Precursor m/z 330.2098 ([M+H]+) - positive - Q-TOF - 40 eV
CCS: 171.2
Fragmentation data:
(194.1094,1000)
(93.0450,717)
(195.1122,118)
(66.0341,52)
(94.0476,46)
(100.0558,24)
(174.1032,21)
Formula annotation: C18H24FN5
SMILES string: Cc1cccnc1CN(C)CC1CC(F)CN1Cc1cncnc1
